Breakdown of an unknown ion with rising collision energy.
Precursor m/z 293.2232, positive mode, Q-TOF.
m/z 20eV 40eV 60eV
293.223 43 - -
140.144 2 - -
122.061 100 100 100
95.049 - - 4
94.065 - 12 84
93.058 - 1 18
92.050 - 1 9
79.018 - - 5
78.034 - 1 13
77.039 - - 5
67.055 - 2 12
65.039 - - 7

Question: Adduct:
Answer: [M+H]+
Question: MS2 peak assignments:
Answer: 122.061 C7H8NO+; 94.065 C6H8N+; 93.058 C6H7N+; 78.034 C5H4N+; 67.055 C5H7+
Question: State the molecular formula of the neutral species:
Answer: C17H28N2O2
Question: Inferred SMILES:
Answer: COCCC1(CNCc2ccc(OC)nc2)CCCCC1
